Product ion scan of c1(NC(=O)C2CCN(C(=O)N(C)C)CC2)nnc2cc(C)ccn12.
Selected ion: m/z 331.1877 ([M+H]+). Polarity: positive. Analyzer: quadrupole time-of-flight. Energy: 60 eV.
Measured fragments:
> 175.062|100
> 107.061|49
> 80.050|23
> 72.045|9
> 149.083|7
> 119.061|7
> 92.037|7
> 92.050|5
> 105.045|4
> 84.081|4
> 112.076|3
